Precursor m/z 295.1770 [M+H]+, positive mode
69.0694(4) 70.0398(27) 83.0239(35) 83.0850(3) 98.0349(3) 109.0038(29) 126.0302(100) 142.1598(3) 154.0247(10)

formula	C14H22N4O3
groups	amide; piperidine; pyrimidine
smiles	c1(N)c(C(=O)N2CCCCC2CC(C)C)[nH]c(=O)[nH]c1=O
name	5-amino-6-[2-(2-methylpropyl)piperidine-1-carbonyl]-1,2,3,4-tetrahydropyrimidine-2,4-dione
instrument	Bruker timsTOF Pro 2
collision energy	60 eV
ccs	169.0
